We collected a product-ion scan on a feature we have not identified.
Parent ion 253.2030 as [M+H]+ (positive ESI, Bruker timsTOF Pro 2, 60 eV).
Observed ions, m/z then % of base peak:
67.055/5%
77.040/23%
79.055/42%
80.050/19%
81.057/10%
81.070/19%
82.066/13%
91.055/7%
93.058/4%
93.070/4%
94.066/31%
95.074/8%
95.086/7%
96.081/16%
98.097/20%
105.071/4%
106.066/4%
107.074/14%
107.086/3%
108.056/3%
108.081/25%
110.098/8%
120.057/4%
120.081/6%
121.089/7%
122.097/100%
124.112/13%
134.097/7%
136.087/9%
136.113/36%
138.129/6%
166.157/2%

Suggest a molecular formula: C13H24N4O
Canonical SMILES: CCC(C)(O)CN1CCC(Cn2cncn2)CC1
